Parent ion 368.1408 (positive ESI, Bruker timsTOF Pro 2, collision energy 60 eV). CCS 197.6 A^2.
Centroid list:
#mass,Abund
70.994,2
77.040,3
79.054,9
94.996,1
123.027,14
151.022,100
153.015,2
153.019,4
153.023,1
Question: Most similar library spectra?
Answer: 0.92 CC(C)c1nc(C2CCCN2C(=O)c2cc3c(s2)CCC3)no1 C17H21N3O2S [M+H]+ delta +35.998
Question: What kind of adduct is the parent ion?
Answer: [M+Na]+
Question: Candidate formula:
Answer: C18H23N3O2S
Question: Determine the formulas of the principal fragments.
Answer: 151.022 C8H7OS+; 123.027 C7H7S+
Question: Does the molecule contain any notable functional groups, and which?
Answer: amide; thiophene
Question: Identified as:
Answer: N-[1-(5-methyl-1,2,4-oxadiazol-3-yl)cycloheptyl]-4H,5H,6H-cyclopenta[b]thiophene-2-carboxamide
Question: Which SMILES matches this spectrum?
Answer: Cc1nc(C2(NC(=O)c3cc4c(s3)CCC4)CCCCCC2)no1
